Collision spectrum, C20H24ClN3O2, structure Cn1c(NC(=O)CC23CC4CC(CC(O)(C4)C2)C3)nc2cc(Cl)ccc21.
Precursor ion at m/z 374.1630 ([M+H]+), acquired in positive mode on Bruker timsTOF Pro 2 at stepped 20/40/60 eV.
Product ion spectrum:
Tall: 182.0486 [C8H9ClN3+], 374.1643 [C20H25ClN3O2+]. Medium: 151.1122 [C10H15O+], 167.0249 [C10H3N2O+], 147.0795, 93.0706 [C7H9+]. Short: 95.0500 [C6H7O+], 107.0863 [C8H11+].
